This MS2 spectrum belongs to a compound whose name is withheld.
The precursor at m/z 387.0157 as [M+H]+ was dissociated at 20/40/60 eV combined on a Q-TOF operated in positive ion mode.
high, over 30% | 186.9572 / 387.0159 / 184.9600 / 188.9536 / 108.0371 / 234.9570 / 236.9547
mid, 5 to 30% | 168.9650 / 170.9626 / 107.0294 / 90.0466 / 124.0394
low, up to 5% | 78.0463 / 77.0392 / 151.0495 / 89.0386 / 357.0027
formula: C15H13BrF2N2O3
smiles: O=c1c2c(ncn1Cc1cccc(Br)c1OC(F)F)CCOC2
name: 3-{[3-bromo-2-(difluoromethoxy)phenyl]methyl}-3H,4H,5H,7H,8H-pyrano[4,3-d]pyrimidin-4-one
